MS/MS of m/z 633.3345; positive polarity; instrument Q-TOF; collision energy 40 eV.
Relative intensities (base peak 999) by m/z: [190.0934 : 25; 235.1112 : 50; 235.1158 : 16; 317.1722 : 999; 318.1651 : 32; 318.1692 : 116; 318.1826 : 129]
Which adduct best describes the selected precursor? [2M+H]+
Molecular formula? C15H20N6O2
